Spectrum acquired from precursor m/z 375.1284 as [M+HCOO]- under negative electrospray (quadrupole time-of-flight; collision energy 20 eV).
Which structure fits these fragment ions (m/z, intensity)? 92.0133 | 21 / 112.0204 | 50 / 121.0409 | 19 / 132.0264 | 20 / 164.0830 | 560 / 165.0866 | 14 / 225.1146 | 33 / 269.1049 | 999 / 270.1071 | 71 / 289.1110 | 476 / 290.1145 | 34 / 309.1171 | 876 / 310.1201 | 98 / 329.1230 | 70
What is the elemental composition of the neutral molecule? C14H17F3N4O2
Suggested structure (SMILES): O=C(N)C1CN(C(=O)c2ccc(N(C)C)nc2)CC1C(F)(F)F
